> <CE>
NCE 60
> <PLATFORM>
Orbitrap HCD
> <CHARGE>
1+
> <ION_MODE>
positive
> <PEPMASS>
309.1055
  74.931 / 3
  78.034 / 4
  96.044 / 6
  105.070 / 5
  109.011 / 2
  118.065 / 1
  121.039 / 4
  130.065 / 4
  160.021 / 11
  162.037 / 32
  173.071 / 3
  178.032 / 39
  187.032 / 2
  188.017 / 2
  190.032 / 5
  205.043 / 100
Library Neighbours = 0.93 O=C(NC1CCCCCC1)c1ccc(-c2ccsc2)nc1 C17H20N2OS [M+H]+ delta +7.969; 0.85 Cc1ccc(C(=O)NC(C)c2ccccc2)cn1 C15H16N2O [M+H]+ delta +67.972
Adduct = [M+H]+
Formula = C18H16N2OS
Fragments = 205.043 C10H9N2OS+; 190.032 C10H8NOS+; 162.037 C9H8NS+; 160.021 C9H6NS+; 105.070 C8H9+
Groups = amide, benzene ring, pyridine, thiophene
Smiles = CC(NC(=O)c1ccc(-c2cccs2)nc1)c1ccccc1
Name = N-(1-PHENYLETHYL)-6-(THIOPHEN-2-YL)PYRIDINE-3-CARBOXAMIDE
